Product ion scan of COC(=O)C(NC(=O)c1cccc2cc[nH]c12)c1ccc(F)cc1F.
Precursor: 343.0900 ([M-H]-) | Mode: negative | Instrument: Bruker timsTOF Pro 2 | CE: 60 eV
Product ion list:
masses = [93.0139, 113.0219, 114.0355, 116.0509, 118.0097, 138.0166, 141.0458, 169.0405, 200.0516, 236.0518, 237.0464, 243.0570, 246.0597, 247.0671, 265.0574, 266.0660]
heights = [60, 16, 7, 17, 13, 11, 100, 26, 6, 7, 9, 7, 23, 7, 28, 46]
CCS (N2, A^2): 178.8
